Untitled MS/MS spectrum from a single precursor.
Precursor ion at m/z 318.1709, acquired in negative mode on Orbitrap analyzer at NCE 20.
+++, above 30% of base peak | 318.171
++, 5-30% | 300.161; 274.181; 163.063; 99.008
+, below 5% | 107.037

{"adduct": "[M-H]-", "formula": "C18H25NO4", "smiles": "O=C(O)CCC(=O)Nc1ccc(OCCC2CCCCC2)cc1"}
